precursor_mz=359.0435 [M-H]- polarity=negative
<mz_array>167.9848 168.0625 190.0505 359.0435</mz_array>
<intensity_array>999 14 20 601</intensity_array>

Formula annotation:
C13H11F3N4O3S
Identify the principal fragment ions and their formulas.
167.9848 C3HF3N3S-
Name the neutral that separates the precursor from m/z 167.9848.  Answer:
C10H9NO3
What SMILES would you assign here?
COc1ccc(C(=O)NCC(=O)Nc2nnc(C(F)(F)F)s2)cc1
Instrument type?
Bruker timsTOF Pro 2
Collision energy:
20 eV
Collision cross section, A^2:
180.9
